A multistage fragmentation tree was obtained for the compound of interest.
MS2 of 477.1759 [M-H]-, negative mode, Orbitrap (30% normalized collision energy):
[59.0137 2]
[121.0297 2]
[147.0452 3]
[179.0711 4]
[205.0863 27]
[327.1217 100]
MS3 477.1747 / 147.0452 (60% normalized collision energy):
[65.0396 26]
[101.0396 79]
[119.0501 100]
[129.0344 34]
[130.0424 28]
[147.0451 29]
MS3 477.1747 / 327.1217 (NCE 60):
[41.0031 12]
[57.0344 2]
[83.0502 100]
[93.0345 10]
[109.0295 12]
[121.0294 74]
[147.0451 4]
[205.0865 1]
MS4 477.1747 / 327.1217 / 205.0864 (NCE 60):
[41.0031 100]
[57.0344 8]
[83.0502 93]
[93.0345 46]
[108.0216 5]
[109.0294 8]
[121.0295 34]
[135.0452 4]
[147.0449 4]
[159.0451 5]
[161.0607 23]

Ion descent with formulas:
C24H29O10-, minus C15H22O8 gives C9H7O2-
C24H29O10-, minus C5H10O5 gives C19H19O5-, minus C7H6O2 gives C12H13O3-
1. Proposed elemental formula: C24H30O10
2. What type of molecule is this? Phenylpropanoids and polyketides > Diarylheptanoids > Linear diarylheptanoids
3. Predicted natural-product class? Shikimates and Phenylpropanoids; Diarylheptanoids; Linear diarylheptanoids
4. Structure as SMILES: O=C(CCc1ccc(O)c(O)c1)CC(CCc1ccc(O)c(O)c1)OC1OCC(O)C(O)C1O
5. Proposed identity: Oregonin
